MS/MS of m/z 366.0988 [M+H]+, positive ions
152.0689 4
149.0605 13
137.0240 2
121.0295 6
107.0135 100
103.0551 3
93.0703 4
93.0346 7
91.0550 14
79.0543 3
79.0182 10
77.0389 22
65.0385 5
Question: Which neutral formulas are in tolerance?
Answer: C18H20FNO2S2 (-1.2 ppm), C15H18F3NO4S (+1.8 ppm), C14H24NO4PS2 (+8.5 ppm); 114 CHNOPSFCl formulas within 10 ppm
Question: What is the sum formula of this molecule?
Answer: C15H18F3NO4S
Question: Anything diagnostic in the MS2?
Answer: 77.0389 = phenyl
Question: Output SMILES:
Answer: O=S(=O)(c1ccc2c(c1)OCCCO2)N1CCCC(C(F)(F)F)C1
Question: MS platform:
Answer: Bruker timsTOF Pro 2
Question: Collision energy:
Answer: 60 eV
Question: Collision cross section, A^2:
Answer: 172.7
